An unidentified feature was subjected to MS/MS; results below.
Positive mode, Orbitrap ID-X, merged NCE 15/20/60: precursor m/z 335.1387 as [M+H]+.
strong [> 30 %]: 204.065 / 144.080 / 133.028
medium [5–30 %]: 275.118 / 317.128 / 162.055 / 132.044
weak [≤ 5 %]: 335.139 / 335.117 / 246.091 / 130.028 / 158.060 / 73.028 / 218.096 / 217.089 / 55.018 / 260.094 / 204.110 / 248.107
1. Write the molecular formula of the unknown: C20H18N2O3
2. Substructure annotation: carboxylic acid; lactam; benzene ring; indole
3. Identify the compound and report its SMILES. Cc1[nH]c2ccccc2c1C1c2ccccc2C(=O)N1CCC(=O)O
